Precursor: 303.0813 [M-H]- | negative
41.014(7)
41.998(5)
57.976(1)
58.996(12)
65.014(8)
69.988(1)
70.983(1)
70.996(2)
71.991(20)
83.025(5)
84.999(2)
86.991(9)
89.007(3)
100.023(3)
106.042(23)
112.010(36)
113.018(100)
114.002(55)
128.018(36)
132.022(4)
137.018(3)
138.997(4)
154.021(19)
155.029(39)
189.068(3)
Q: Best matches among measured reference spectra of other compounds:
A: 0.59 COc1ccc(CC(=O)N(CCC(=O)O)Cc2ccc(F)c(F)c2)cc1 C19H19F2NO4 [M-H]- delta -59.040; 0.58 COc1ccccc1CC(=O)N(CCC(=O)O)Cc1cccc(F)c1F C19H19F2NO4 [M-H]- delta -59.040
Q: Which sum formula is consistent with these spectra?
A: C15H16N2O3S
Q: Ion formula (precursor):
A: C15H15N2O3S-
Q: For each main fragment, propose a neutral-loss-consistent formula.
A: 155.029 C6H7N2OS-, 154.021 C6H6N2OS-, 132.022 C8H4O2-, 128.018 C5H6NOS-, 113.018 C4H5N2S-, 112.010 C4H4N2S-, 106.042 C7H6O-, 41.998 CNO-
Q: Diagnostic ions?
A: 41.998 = cyanate
Q: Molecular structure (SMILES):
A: COc1ccc(CC(=O)Nc2nc(C)c(C(C)=O)s2)cc1
Q: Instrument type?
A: Orbitrap ID-X
Q: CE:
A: 60% (normalized)
